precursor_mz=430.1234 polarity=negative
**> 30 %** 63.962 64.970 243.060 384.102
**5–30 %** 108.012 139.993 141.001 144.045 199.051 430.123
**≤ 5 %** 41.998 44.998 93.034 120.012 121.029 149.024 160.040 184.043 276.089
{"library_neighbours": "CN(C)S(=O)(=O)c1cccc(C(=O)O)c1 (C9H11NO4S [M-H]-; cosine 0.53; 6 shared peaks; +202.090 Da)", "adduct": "[M-H]-", "formula": "C21H22FN3O4S", "fragments": "384.102 C19H18N3O4S-, 120.012 C3H6NO2S-, 64.970 HO2S-, 63.962 O2S-", "rdbe": "12", "groups": "amide; aniline nitrogen; sulfonamide; benzene ring; piperazine; furan; aryl fluoride", "smiles": "Fc1ccccc1N1CCN(S(=O)(=O)CCNC(=O)c2cc3ccccc3o2)CC1", "instrument": "Orbitrap ID-X", "collision_energy": "stepped or merged NCE 20/30/60"}
